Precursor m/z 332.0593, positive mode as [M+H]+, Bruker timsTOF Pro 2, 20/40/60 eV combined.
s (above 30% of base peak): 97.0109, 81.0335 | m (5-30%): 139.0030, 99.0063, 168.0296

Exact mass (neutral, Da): 331.0514. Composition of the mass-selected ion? C16H14NO5S+. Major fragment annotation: 139.0030 C6H3O4+; 97.0109 C5H5S+; 81.0335 C5H5O+. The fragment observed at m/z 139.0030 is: C6H3O4+. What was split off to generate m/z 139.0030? C10H11NOS. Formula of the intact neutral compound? C16H13NO5S. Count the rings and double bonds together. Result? 11. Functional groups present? carboxylic acid; amide; furan; thiophene. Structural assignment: O=C(O)c1ccc(C(=O)N(Cc2ccco2)Cc2cccs2)o1.
